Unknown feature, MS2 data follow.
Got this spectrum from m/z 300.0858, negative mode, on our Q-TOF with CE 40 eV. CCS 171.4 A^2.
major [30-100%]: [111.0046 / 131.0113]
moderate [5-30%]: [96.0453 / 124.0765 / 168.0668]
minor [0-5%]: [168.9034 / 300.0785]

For [M-H]- the neutral molecule weighs 300.0858 + 1.0073 = 301.0931.
45 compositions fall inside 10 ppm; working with C14H14F3NO3 (+1.7 ppm; RDBE 7).
Top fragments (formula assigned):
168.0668 C8H10NO3-, loss of C6H3F3
131.0113 C6H2F3-, loss of C8H11NO3
124.0765 C7H10NO-, loss of C7H3F3O2
111.0046 C6HF2-, loss of C8H12FNO3
96.0453 C5H6NO-, loss of C9H7F3O2
The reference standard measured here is 4-(2,3,4-trifluorobenzamido)cyclohexane-1-carboxylic acid, C14H14F3NO3, O=C(NC1CCC(C(=O)O)CC1)c1ccc(F)c(F)c1F.
